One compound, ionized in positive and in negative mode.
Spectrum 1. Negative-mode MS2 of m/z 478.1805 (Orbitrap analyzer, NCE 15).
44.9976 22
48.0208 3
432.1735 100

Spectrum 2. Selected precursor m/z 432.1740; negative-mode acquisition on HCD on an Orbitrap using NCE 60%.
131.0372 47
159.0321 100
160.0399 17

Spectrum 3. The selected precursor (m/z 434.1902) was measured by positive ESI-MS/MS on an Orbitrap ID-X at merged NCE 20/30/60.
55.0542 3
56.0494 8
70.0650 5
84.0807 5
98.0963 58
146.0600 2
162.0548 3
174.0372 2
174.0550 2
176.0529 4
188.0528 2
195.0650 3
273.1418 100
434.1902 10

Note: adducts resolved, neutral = 433.1823 from 478.1805 as [M+HCOO]-; 433.1813 from 432.1740 as [M-H]-; 433.1829 from 434.1902 as [M+H]+.
{"formula": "C25H27N3O2S", "fragments": "from the [M+HCOO]- precursor, 432.1735 C25H26N3O2S-", "class": "Organoheterocyclic compounds > Diazinanes > Piperazines", "smiles": "O(CCCCN1CCN(c2cccc3sccc23)CC1)c1ccc2ccc(=O)[nH]c2c1", "name": "Brexpiprazole"}
